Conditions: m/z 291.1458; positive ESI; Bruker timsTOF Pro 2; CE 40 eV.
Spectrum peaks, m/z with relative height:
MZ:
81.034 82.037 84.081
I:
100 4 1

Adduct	[M+H]+
Candidate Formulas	C11H19FN4O4 (-1.8 ppm), C14H18N4O3 (+2.2 ppm), C8H20F2N4O5 (-5.7 ppm), C12H15FN8 (-6.4 ppm); 18 CHNOPSFCl formulas within 10 ppm
Formula	C14H18N4O3
Groups	ester, methoxy, tertiary amine, piperidine, furan
Smiles	COC(=O)c1cn(C2CCN(Cc3ccco3)CC2)nn1
